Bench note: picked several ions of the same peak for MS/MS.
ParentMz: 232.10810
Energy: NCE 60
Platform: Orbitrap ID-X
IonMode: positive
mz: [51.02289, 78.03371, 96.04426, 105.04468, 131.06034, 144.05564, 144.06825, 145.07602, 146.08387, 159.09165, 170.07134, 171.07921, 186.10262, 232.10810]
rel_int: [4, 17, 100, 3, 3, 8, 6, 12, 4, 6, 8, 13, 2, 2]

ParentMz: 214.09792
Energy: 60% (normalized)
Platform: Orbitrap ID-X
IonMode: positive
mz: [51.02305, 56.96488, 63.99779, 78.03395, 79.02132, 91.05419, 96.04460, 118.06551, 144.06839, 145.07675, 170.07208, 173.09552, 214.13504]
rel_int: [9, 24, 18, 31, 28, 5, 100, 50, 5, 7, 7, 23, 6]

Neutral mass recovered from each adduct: 231.1008 from 232.10810 as [M+H]+, 231.1012 from 214.09792 as [M+H-H2O]+.
FORMULA: C12H13N3O2
FRAGMENTS: from the [M+H]+ precursor, 171.07921 C10H9N3+; 170.07134 C10H8N3+; 144.05564 C8H6N3+; 105.04468 C6H5N2+; 78.03371 C5H4N+
SMILES: CC(C)c1cc(C(=O)O)nn1-c1ccccn1
